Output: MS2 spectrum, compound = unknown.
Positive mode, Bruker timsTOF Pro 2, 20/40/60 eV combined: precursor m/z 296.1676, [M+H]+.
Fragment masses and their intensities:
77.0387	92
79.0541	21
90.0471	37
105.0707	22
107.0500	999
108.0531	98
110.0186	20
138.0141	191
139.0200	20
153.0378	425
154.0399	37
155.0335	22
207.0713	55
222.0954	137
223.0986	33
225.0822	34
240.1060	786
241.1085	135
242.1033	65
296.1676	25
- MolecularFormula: C16H25NO2S
- Suggested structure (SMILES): CS(=O)c1ccc(CNC2CC(C)(C)OC2(C)C)cc1
